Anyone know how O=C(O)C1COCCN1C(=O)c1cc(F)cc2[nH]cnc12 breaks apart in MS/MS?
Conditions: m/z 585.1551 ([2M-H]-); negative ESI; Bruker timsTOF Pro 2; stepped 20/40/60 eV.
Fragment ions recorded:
292.0739(100.0)
248.0837(24.1)
179.0255(18.2)
135.0357(5.9)
